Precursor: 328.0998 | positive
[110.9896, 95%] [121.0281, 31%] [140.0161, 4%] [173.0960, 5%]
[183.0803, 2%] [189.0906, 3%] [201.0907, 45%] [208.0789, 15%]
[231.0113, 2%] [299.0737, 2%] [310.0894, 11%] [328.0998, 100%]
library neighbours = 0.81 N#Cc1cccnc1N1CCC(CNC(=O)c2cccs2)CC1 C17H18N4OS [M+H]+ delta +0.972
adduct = [M+H]+
candidate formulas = C18H17NO3S (-1.2 ppm), C12H18N5O2PS (+2.0 ppm), C12H20Cl2FN3O2 (+2.6 ppm), C13H17F4NO2S (+2.8 ppm); 32 CHNOPSFCl formulas within 5 ppm
formula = C18H17NO3S
fragments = 201.0907 C13H13O2+, 121.0281 C7H5O2+, 110.9896 C5H3OS+
smiles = O=C1CC2(CCN(C(=O)c3cccs3)CC2)Oc2ccccc21
instrument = Orbitrap ID-X
collision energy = NCE 20
